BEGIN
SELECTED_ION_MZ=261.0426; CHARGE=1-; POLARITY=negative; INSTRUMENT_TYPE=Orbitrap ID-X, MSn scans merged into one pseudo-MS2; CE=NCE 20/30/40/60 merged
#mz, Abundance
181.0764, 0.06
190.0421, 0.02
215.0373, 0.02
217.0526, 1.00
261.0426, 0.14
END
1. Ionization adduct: [M-H]-
2. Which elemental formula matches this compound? C13H11ClN2O2
3. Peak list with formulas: 217.0526 C12H10ClN2-; 181.0764 C12H9N2-
4. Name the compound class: Organoheterocyclic compounds > Pyridines and derivatives > Pyridinecarboxylic acids and derivatives
5. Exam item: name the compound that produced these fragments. Clonixin
6. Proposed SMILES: Cc1c(Cl)cccc1Nc1ncccc1C(=O)O
